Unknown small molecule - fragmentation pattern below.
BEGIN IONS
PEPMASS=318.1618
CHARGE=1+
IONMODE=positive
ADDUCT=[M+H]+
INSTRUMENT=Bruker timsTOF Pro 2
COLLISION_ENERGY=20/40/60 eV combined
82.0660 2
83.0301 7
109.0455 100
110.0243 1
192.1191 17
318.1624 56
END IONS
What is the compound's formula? C17H20FN3O2. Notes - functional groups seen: amide; tertiary amine; benzene ring; piperidine; aryl fluoride. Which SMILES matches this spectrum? Cc1ocnc1C(=O)NC1CCN(Cc2ccc(F)cc2)CC1. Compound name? N-{1-[(4-fluorophenyl)methyl]piperidin-4-yl}-5-methyl-1,3-oxazole-4-carboxamide.
